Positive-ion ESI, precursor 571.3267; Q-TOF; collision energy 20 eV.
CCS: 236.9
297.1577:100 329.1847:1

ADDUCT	[2M+Na]+
NEUTRAL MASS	274.1681
FORMULA	C16H22N2O2
FRAGMENTS	297.1577 C16H22N2NaO2+
